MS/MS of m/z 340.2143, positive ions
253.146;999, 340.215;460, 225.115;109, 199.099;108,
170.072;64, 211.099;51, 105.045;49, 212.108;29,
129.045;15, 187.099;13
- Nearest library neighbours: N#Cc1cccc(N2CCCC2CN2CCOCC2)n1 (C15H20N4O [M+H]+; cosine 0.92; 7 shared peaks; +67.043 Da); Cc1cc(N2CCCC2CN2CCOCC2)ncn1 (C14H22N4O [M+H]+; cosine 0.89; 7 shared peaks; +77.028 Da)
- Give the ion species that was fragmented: [M+H]+
- what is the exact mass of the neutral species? 339.2059
- Molecular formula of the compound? C19H25N5O
- Structure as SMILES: c1cc(-c2nc(C)cc(N3CCCC3CN3CCOCC3)n2)ccn1
- Instrument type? Bruker timsTOF Pro 2
- Which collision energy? 20/40/60 eV combined
- CCS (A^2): 179.8
